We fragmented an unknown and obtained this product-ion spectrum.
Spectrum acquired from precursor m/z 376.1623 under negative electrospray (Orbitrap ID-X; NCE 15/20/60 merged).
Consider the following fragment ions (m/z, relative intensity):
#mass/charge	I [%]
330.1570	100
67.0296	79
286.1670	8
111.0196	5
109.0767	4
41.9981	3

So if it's [M+HCOO]-, the molecule itself is 376.1623 - 44.9982 = 331.1641 Da.
Q: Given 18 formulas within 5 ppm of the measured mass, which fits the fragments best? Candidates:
C16H21N5O3 -1.0 ppm, 100%
C11H22ClN9O +1.5 ppm, 100%
C10H22N9O2P +2.1 ppm, 100%
C13H22FN5O4 -4.5 ppm, 100%
Tied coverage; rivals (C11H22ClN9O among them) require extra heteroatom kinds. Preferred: C16H21N5O3, -1.0 ppm, RDBE 9.
Assign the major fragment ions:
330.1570 C16H20N5O3-, loss of formic acid from the adduct (CH2O2)
286.1670 C15H20N5O-, loss of C2H2O4
111.0196 C4H3N2O2-, loss of C13H19N3O3
109.0767 C6H9N2-, loss of C11H13N3O5
67.0296 C3H3N2-, loss of C14H19N3O5
Here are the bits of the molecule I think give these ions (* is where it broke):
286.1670 *c1cnn(C2CCN(C(=O)c3cc(CCC)[nH]n3)CC2)c1
111.0196 *n1cc(C(=O)O)cn1
109.0767 *c1cc(CCC)[nH]n1
Answer: C16H21N5O3, CCCc1cc(C(=O)N2CCC(n3cc(C(=O)O)cn3)CC2)n[nH]1
